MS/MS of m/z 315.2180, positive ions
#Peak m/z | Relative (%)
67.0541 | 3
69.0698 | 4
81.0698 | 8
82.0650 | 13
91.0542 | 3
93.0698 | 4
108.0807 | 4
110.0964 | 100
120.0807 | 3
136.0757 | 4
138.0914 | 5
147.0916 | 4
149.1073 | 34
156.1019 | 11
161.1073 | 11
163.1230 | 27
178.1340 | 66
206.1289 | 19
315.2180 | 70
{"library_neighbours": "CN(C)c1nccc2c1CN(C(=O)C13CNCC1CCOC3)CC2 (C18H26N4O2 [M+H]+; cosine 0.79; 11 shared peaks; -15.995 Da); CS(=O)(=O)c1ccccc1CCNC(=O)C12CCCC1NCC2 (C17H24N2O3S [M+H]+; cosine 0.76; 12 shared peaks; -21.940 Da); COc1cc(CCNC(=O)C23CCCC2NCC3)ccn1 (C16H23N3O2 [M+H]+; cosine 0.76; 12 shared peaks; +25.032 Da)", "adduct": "[M+H]+", "candidate_formulas": "C18H26N4O (+0.2 ppm), C10H28ClFN8 (-0.7 ppm), C15H27FN4O2 (-3.4 ppm), C13H26F4N4 (+4.3 ppm); 7 CHNOPSFCl formulas within 5 ppm", "formula": "C18H26N4O", "precursor_ion": "C18H27N4O+", "fragments": "178.1340 C10H16N3+; 149.1073 C9H13N2+; 110.0964 C7H12N+", "smiles": "c1cnc(N(C)C)c2c1CCN(C(=O)C13CCCC1NCC3)C2", "instrument": "Orbitrap ID-X", "collision_energy": "merged NCE 20/30/60"}
